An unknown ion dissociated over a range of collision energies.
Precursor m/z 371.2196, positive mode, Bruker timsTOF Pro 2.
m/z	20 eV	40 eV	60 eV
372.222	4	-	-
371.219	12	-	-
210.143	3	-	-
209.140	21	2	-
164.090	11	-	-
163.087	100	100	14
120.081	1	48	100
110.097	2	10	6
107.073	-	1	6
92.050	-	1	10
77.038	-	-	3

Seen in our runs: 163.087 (C9H11N2O+) tops the low-energy scan, 120.081 (C8H10N+) tops the high-energy scan.
Anyone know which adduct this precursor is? [M+H]+. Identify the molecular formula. C19H26N6O2. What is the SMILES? Cc1ccc(CCNC(=O)N2CCC(C3CC3)C2c2n[nH]c(=O)n2C)nc1.
